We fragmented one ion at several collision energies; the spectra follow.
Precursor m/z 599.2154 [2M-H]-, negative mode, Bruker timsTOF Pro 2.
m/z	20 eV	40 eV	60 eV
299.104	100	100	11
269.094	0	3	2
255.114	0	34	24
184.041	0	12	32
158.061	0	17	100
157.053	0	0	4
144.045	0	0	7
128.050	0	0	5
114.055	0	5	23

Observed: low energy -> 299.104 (C16H15N2O4-) base peak; high energy -> 158.061 (C10H8NO-) base peak.
{"fragments": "299.104 C16H15N2O4-, 255.114 C15H15N2O2-, 184.041 C11H6NO2-, 158.061 C10H8NO-, 114.055 C5H8NO2-", "formula": "C16H16N2O4", "smiles": "O=C(O)C1CCN(C(=O)Cn2ccc(=O)c3ccccc32)C1"}
